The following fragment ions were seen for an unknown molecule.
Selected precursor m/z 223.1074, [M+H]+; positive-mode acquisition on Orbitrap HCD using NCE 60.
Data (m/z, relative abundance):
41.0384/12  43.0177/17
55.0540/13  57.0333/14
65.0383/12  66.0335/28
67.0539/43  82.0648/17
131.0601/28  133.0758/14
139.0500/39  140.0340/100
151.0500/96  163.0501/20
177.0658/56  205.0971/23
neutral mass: 222.1004
precursor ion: C11H15N2O3+
fragments: 177.0658 C9H9N2O2+; 151.0500 C7H7N2O2+; 139.0500 C6H7N2O2+; 67.0539 C5H7+; 66.0335 C4H4N+
formula: C11H14N2O3
rdbe: 6
groups: carboxylic acid, alcohol, aniline nitrogen, pyridine, pyrrolidine
smiles: O=C(O)c1ccnc(N2CCCC2CO)c1
